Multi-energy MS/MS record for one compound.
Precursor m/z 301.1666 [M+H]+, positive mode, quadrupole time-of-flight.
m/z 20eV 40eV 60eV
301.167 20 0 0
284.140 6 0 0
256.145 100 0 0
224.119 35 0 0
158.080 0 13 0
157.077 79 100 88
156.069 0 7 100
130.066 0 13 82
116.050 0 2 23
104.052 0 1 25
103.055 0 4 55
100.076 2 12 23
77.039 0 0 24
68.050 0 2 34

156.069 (C10H8N2+) becomes the base peak at high energy, while 256.145 (C15H18N3O+) holds that role at low energy.
Fragments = 256.145 C15H18N3O+; 224.119 C14H14N3+; 157.077 C10H9N2+; 156.069 C10H8N2+; 100.076 C5H10NO+; 77.039 C6H5+; 68.050 C4H6N+
Formula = C16H20N4O2
Smiles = COC1CC(C(N)=O)N(Cc2nccn2-c2ccccc2)C1
